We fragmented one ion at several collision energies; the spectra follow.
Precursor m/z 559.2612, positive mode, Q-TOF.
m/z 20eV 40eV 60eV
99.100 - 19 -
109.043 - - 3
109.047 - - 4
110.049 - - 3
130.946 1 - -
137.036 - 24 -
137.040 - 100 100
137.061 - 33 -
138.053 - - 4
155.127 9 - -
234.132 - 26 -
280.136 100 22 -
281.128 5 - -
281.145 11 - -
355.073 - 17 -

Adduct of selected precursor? [2M+H]+. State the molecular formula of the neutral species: C15H18FNO3. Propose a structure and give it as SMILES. Cc1cc(F)ccc1C(=O)N1CCCC(C)C1C(=O)O.
